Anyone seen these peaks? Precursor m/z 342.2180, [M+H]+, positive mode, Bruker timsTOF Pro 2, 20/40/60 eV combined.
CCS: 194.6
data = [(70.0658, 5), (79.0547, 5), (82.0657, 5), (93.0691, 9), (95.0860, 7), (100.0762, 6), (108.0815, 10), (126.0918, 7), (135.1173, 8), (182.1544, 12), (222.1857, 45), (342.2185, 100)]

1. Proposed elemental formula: C20H27N3O2
2. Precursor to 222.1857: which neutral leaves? C6H4N2O
3. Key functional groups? tertiary amine; nitrile; pyridine; pyrrolidine
4. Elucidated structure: N#Cc1ccc(OC2CCN(CC3CCC4(CCCCC4)O3)C2)nc1
